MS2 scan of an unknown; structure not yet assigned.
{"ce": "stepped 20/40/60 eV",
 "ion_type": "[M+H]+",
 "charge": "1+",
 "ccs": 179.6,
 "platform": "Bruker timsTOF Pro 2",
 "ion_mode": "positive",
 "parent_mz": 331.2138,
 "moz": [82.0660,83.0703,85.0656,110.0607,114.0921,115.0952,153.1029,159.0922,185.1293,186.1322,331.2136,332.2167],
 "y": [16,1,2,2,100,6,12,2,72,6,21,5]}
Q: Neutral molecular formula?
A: C18H26N4O2
Q: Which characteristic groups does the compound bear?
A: amide; methoxy; tertiary amine; benzene ring; pyrrolidine; imidazole
Q: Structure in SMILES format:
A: CNC(=O)C1(COC)CCCN1CCc1nc2ccccc2n1C
